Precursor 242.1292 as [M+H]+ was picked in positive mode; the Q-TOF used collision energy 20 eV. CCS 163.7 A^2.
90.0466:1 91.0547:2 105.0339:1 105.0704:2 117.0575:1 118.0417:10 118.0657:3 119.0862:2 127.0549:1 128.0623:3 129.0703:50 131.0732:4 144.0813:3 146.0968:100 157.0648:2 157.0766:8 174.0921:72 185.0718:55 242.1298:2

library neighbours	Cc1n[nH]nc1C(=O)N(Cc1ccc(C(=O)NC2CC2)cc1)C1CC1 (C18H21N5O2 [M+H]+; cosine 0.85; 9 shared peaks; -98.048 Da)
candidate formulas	C14H15N3O (+1.7 ppm), C11H16FN3O2 (-3.0 ppm), C12H20NO2P (-5.2 ppm), C13H20ClNO (-5.9 ppm), C9H15F4N3 (+7.1 ppm); 10 CHNOPSFCl formulas within 10 ppm
formula	C14H15N3O
fragments	185.0718 C11H9N2O+, 174.0921 C11H12NO+, 157.0766 C10H9N2+, 146.0968 C10H12N+, 144.0813 C10H10N+, 131.0732 C9H9N+
smiles	O=C(NC1CC1)c1ccc(Cn2cccn2)cc1
name	N-cyclopropyl-4-[(1H-pyrazol-1-yl)methyl]benzamide
